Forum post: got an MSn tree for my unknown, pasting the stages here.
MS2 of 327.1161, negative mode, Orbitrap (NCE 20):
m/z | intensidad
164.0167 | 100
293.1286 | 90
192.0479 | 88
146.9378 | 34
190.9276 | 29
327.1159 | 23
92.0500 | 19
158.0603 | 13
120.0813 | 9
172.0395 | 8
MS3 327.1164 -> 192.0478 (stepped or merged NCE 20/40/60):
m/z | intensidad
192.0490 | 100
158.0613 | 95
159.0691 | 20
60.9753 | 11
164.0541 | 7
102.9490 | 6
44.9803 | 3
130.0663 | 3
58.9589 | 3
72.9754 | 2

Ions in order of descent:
C18H19N2O2S- -(C8H9NO)-> C10H10NOS-
{"adduct": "[M-H]-", "formula": "C18H20N2O2S", "smiles": "c1ccccc1NC(=O)CSCC(=O)Nc1ccc(C)cc1C"}
